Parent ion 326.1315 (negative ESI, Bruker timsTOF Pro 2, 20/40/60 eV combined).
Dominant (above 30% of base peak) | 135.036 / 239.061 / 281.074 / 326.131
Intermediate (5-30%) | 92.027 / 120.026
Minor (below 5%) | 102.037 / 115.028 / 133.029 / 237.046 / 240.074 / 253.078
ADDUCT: [M-H]-
FORMULA: C18H18FN3O2
FRAGMENTS: 281.074 C16H10FN2O2-; 253.078 C15H10FN2O-; 135.036 C7H4FN2-; 133.029 C8H5O2-; 120.026 C7H3FN-
SMILES: CN(C)C(=O)COc1cccc(CNc2cccc(F)c2C#N)c1
